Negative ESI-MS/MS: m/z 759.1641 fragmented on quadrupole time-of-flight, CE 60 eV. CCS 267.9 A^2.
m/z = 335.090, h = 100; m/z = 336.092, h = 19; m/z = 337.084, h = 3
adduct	[2M-H]-
formula	C17H20N2O4S2
